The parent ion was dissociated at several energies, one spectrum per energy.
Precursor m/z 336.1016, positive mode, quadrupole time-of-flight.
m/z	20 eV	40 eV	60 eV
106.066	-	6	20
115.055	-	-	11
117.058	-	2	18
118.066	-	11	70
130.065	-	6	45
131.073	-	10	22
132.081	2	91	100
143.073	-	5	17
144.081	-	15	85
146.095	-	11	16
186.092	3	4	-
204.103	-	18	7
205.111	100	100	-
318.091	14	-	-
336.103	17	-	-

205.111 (C12H15NO2+) is most intense at low collision energy but is overtaken by 132.081 (C9H10N+) at high collision energy.
Question: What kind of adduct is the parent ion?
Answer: [M+H]+
Question: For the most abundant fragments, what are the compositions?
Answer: 318.091 C15H16N3O3S+, 205.111 C12H15NO2+, 204.103 C12H14NO2+, 146.095 C10H12N+, 144.081 C10H10N+, 143.073 C10H9N+, 132.081 C9H10N+, 131.073 C9H9N+
Question: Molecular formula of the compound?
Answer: C15H17N3O4S
Question: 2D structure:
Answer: O=S(=O)(c1c[nH]cn1)N1CC(CCC(=O)O)Cc2ccccc21
